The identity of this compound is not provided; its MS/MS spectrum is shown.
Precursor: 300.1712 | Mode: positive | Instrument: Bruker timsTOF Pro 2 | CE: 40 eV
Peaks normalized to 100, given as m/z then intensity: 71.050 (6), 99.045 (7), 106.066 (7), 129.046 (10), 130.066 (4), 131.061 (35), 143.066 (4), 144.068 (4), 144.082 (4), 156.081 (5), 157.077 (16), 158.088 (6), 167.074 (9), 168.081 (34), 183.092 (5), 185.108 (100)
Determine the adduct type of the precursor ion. [M+H]+
Neutral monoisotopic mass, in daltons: 299.1634
Can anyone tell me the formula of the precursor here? C17H22N3O2+
Fragment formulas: 185.108 C12H13N2+; 168.081 C12H10N+; 157.077 C10H9N2+; 131.061 C8H7N2+; 129.046 C8H5N2+
m/z 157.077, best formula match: C10H9N2+
Which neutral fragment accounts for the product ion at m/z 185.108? C5H9NO2
Q: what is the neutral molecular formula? C17H21N3O2
Degree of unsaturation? 9
What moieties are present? amide, aniline nitrogen, nitrile, benzene ring, piperidine
Structure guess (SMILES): c1(C#N)ccccc1N1CCC(NC(=O)C2CCOC2)CC1
Putative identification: N-[1-(2-cyanophenyl)piperidin-4-yl]oxolane-3-carboxamide
